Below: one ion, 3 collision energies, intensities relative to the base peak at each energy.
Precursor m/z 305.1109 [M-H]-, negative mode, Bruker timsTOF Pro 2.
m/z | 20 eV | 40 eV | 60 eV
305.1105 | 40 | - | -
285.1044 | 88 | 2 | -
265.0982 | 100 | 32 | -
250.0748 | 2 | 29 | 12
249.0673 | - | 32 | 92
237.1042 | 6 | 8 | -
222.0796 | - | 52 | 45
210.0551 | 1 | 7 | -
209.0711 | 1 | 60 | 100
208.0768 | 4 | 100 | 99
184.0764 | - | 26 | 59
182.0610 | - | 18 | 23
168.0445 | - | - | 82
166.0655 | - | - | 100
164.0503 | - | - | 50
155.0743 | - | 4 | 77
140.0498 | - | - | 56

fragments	285.1044 C16H14FN2O2-; 265.0982 C16H13N2O2-; 250.0748 C15H10N2O2-; 222.0796 C14H10N2O-; 168.0445 C11H6NO-; 166.0655 C12H8N-; 140.0498 C10H6N-
formula	C16H16F2N2O2
smiles	Cc1[nH]c(=O)c(C(=O)N(C)CC(F)F)cc1-c1ccccc1
